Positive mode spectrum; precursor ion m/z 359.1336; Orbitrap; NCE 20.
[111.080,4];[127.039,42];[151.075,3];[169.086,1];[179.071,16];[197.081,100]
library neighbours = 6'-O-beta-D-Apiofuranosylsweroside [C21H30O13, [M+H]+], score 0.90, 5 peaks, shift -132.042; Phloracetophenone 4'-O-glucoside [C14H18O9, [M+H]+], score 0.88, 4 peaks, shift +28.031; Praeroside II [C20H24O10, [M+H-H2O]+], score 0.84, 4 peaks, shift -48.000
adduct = [M+H]+
neutral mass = 358.1264
candidate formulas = C16H22O9 (-0.2 ppm), C16H21F2N2O3P (+1.5 ppm), C15H17F3N4O3 (+2.9 ppm), C9H20ClFN8O4 (-4.7 ppm); 47 CHNOPSFCl formulas within 5 ppm
formula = C16H22O9
class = Organic oxygen compounds > Organooxygen compounds > Carbohydrates and carbohydrate conjugates
np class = Terpenoids > Monoterpenoids > Secoiridoid monoterpenoids
groups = lactone, alcohol, glycoside
smiles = C=CC1C(OC2OC(CO)C(O)C(O)C2O)OC=C2C(=O)OCCC21
name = Sweroside
reported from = Swertia japonica, Lonicera japonica, Gentiana lutea and others
